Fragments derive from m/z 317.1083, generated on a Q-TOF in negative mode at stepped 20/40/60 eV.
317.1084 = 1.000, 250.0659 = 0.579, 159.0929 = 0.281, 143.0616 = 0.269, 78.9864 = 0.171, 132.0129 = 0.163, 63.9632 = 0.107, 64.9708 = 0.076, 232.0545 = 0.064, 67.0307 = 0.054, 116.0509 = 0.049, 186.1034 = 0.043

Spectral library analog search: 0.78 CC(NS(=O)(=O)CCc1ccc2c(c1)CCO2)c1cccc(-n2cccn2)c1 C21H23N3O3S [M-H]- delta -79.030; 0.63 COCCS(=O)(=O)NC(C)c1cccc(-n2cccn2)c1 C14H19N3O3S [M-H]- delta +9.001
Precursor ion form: [M-H]-
Which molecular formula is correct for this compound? C15H18N4O2S
Known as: 3-cyano-N-{1-[3-(1H-pyrazol-1-yl)phenyl]ethyl}propane-1-sulfonamide
Structure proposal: CC(NS(=O)(=O)CCCC#N)c1cccc(-n2cccn2)c1
